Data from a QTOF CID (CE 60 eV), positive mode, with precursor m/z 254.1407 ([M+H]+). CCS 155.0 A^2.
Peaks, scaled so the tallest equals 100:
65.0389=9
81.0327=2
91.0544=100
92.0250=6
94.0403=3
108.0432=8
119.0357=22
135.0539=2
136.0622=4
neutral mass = 253.1327
candidate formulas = C11H16FN5O (-1.8 ppm), C14H15N5 (+2.7 ppm), C13H19NO4 (+8.0 ppm), C10H21ClFN3O (-9.1 ppm); 11 CHNOPSFCl formulas within 10 ppm
formula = C14H15N5
fragments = 136.0622 C5H6N5+, 119.0357 C5H3N4+, 91.0544 C7H7+
rdbe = 10
smiles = c1ccc(CCCNc2ncnc3[nH]cnc23)cc1
name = N-(3-phenylpropyl)-9H-purin-6-amine
